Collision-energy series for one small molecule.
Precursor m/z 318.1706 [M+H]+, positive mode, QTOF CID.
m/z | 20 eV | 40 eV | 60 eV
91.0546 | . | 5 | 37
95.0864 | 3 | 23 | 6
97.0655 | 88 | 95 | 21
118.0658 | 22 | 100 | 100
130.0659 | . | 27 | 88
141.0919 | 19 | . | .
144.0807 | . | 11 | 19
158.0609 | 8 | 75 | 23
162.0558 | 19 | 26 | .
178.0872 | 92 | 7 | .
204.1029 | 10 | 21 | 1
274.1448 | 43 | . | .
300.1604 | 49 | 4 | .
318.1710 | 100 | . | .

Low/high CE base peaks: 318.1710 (C18H24NO4+) / 118.0658 (C8H8N+).
Fragments	300.1604 C18H22NO3+, 274.1448 C16H20NO3+, 204.1029 C12H14NO2+, 178.0872 C10H12NO2+, 162.0558 C9H8NO2+, 158.0609 C10H8NO+, 144.0807 C10H10N+, 141.0919 C8H13O2+
Formula	C18H23NO4
Smiles	C1(CC(=O)O)CN(C(=O)C2C(C)OC(C)C2C)c2ccccc21
